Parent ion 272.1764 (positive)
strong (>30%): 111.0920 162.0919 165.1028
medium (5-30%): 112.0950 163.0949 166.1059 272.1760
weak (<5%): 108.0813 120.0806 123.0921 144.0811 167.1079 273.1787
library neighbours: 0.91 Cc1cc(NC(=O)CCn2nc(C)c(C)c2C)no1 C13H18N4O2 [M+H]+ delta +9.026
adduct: [M+H]+
neutral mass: 271.1685
formula: C16H21N3O
fragments: 165.1028 C9H13N2O+, 162.0919 C10H12NO+, 111.0920 C6H11N2+
groups: amide; benzene ring; pyrazole
smiles: Cc1ccc(NC(=O)CCn2nc(C)c(C)c2C)cc1
name: N-(4-methylphenyl)-3-(3,4,5-trimethyl-1H-pyrazol-1-yl)propanamide
instrument: Bruker timsTOF Pro 2
collision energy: 20 eV
ccs: 169.4
